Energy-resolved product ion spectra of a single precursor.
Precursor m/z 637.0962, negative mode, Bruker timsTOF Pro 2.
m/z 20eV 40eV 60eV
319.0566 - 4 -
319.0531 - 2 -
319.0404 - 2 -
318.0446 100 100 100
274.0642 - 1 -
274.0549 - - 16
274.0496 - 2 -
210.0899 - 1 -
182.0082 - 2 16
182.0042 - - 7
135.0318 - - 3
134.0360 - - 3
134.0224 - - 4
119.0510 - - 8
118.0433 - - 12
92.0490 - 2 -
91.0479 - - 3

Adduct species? [2M-H]-
Assign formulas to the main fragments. 318.0446 C15H12NO5S-; 274.0549 C14H12NO3S-; 182.0082 C11H4NS-; 118.0433 C8H6O-
What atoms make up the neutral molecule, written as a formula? C15H13NO5S
Record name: 3-(2,3-dihydro-1-benzofuran-5-sulfonamido)benzoic acid
Structure, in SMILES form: O=C(O)c1cccc(NS(=O)(=O)c2ccc3c(c2)CCO3)c1
